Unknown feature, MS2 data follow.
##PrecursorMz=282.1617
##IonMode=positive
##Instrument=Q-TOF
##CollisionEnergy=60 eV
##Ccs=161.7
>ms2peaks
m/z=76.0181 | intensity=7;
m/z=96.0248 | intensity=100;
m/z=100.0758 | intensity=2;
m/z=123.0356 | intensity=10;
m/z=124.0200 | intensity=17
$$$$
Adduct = [M+H]+
Neutral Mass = 281.1540
Precursor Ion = C14H21FN3O2+
Fragments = 124.0200 C6H3FNO+; 123.0356 C6H4FN2+; 96.0248 C5H3FN+; 76.0181 C5H2N+
Diagnostic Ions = 100.0758 = methylene-morpholinium
Formula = C14H20FN3O2
Rdbe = 6
Groups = amide; tertiary amine; pyridine; morpholine; aryl fluoride
Name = 5-fluoro-N-[2-methyl-3-(morpholin-4-yl)propyl]pyridine-2-carboxamide
Smiles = CC(CNC(=O)c1ccc(F)cn1)CN1CCOCC1
